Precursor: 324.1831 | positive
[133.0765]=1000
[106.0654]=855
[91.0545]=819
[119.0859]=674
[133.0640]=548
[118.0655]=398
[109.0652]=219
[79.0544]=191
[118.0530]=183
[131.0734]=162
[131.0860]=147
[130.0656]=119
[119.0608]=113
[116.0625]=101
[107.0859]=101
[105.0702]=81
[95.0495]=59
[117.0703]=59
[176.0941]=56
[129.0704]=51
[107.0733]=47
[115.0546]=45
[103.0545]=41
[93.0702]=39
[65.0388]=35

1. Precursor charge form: [M+H]+
2. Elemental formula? C18H21N5O
3. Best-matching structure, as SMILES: Cc1ccc(-n2nnnc2NCC(O)c2cc(C)cc(C)c2)cc1
4. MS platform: Orbitrap ID-X
5. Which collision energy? NCE 60
